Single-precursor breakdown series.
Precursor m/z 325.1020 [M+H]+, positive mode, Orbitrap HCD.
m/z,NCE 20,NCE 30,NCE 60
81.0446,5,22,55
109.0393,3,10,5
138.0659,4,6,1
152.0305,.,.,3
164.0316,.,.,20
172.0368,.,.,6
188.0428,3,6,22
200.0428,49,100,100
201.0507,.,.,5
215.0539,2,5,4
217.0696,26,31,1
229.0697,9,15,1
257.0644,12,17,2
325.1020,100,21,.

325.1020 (C13H12F3N6O+) rules the low-energy spectrum, and 200.0428 (C8H5F3N3+) rules the high-energy one.
- Determine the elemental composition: C13H11F3N6O
- What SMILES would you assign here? O=C(Cn1ccnc1)NCc1nnc2cc(C(F)(F)F)ccn12
